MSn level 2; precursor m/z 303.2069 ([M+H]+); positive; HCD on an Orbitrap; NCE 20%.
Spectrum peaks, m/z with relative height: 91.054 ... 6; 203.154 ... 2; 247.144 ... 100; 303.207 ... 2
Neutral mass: 302.1994. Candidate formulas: C18H26N2O2 (+0.6 ppm), C8H24F2N8O2 (+2.0 ppm), C13H27ClN6 (+3.5 ppm), C13H26F4N2O (+5.0 ppm); 7 CHNOPSFCl formulas within 5 ppm. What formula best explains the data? C18H26N2O2. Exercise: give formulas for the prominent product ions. 247.144 C14H19N2O2+; 91.054 C7H7+. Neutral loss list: C4H8 (butene) to 247.144. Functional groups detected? tertiary amine; carbamate; benzene ring; pyrrolidine. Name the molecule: tert-butyl 2-benzyl-2,5-diazaspiro[3.4]octane-5-carboxylate. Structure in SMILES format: CC(C)(C)OC(=O)N1CCCC12CN(Cc1ccccc1)C2.
